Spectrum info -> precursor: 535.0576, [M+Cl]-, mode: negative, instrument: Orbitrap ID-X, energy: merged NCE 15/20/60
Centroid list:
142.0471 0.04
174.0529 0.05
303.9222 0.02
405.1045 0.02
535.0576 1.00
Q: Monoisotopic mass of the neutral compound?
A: 500.0897
Q: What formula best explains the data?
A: C21H20ClF3N4O3S
Q: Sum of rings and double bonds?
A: 12
Q: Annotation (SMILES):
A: FC(F)(F)Cn1c(=O)n(Cc2cc3cc(Cl)ccc3n2CCCS(C)(=O)=O)c2cnccc21
Q: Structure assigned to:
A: Rilematovir
